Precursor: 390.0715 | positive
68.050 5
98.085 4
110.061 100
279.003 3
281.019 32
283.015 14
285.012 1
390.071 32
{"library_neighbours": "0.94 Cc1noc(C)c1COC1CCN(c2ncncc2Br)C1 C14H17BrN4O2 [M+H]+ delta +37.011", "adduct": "[M+H]+", "formula": "C15H20ClN3O3S2", "precursor_ion": "C15H21ClN3O3S2+", "fragments": "281.019 C9H14ClN2O2S2+; 110.061 C6H8NO+; 68.050 C4H6N+", "groups": "tertiary amine; sulfonamide; thiophene; aryl chloride", "smiles": "C(c1c(C)noc1C)N1CCCN(S(=O)(=O)c2ccc(Cl)s2)CC1", "instrument": "Bruker timsTOF Pro 2", "collision_energy": "20 eV", "ccs": "184.7"}
